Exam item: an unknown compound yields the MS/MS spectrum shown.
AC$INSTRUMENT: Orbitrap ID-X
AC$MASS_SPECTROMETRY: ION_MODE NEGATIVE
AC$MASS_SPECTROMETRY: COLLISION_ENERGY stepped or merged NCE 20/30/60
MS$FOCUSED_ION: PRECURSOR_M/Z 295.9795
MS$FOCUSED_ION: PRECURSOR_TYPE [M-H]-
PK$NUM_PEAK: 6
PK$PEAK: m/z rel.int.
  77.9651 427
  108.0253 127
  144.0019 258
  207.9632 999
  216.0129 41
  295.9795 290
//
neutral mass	296.9874
fragments	216.0129 C8H7FNO3S-, 77.9651 NO2S-
formula	C9H9ClFNO5S
rdbe	5
smiles	O=C(O)C(O)CNS(=O)(=O)c1cc(F)ccc1Cl
name	(2S)-3-(2-chloro-5-fluorobenzenesulfonamido)-2-hydroxypropanoic acid
